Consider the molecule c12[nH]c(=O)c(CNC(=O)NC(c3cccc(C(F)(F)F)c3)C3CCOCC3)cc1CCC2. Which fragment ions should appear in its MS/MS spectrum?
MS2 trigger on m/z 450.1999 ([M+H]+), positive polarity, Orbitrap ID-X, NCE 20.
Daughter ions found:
148.075 (100, C9H10NO+), 165.102 (41, C9H13N2O+), 191.081 (27, C10H11N2O2+)
